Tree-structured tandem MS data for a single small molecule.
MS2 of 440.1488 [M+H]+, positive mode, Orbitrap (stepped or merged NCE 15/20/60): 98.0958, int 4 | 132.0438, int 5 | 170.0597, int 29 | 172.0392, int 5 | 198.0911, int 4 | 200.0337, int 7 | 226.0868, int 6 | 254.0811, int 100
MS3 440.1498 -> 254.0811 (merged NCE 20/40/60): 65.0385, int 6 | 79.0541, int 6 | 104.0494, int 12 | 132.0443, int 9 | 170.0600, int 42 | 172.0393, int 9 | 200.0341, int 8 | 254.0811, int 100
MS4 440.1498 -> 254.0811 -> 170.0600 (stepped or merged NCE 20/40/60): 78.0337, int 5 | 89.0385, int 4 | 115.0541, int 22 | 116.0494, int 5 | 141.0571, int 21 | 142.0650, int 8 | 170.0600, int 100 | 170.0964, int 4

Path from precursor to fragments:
C27H22NO5+ -(C12H10O2)-> C15H12NO3+ -(C4H4O2)-> C11H8NO+
formula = C27H21NO5
smiles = O=C(OCC(=O)c1cccc2ccccc12)c1cccc(N2C(=O)C3CC=CCC3C2=O)c1
